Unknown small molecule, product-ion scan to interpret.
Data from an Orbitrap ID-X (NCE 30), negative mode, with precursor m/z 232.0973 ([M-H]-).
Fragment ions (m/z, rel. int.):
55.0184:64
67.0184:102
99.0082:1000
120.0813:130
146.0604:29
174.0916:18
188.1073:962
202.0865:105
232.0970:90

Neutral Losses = CH2O (formaldehyde) to 202.0865, CO2 (carbon dioxide) to 188.1073
Formula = C13H15NO3
Rdbe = 7
Groups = carboxylic acid, lactam, benzene ring
Smiles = CCc1ccccc1N1CC(C(=O)O)CC1=O
